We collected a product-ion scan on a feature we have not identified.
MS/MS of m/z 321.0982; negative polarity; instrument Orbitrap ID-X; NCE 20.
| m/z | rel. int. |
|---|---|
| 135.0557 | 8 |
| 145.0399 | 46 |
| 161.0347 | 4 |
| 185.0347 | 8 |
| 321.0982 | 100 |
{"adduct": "[M-H]-", "formula": "C17H14N4O3", "smiles": "O=C(Cn1cnc2ccccc2c1=O)NNC(=O)c1ccccc1"}
